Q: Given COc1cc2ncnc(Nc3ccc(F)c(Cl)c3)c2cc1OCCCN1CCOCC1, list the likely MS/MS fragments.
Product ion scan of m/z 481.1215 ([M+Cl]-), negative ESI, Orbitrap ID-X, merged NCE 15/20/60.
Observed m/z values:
low abundance: 286.0170 320.0218 | less abundant: 218.0352 288.0330 317.0356 | abundant: 274.0175 302.0122 316.0277 445.1427 [C22H23ClFN4O3-]
